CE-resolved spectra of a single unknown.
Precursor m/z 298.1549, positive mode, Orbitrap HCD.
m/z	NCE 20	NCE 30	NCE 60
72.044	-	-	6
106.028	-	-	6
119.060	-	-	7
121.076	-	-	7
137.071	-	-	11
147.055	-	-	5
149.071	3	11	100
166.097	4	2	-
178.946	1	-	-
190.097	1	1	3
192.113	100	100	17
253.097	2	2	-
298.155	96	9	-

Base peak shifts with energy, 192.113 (C10H14N3O+) first, then 149.071 (C8H9N2O+) at the top of the ramp.
ADDUCT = [M+H]+
FRAGMENTS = 192.113 C10H14N3O+, 149.071 C8H9N2O+, 137.071 C7H9N2O+
FORMULA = C17H19N3O2
SMILES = O=C(c1ccc(N2CCOc3ccccc3C2)nc1)N(C)C
